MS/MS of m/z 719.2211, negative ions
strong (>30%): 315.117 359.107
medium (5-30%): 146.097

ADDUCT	[2M-H]-
FORMULA	C18H20N2O4S
FRAGMENTS	315.117 C17H19N2O2S-; 146.097 C10H12N-
RDBE	10
SMILES	O=C(O)c1ccc(S(=O)(=O)NCCN2CCc3ccccc3C2)cc1
INSTRUMENT	Bruker timsTOF Pro 2
COLLISION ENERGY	stepped 20/40/60 eV
CCS	257.9
